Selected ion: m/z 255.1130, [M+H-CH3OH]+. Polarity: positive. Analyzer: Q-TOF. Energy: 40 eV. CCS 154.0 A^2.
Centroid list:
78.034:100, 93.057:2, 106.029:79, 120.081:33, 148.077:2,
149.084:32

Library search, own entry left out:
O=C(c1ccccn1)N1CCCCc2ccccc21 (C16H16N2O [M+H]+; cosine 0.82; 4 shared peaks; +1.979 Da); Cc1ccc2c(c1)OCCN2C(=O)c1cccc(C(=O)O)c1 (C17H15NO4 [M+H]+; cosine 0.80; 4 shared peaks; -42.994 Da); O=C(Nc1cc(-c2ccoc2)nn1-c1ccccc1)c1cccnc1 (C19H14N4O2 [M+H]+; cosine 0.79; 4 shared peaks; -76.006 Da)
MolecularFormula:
C16H18N2O3
Precursor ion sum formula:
C15H15N2O2+
Major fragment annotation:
149.084 C9H11NO+; 120.081 C8H10N+; 106.029 C6H4NO+; 78.034 C5H4N+
What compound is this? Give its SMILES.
COCc1ccc(C2CCCN2C(=O)c2cccnc2)o1
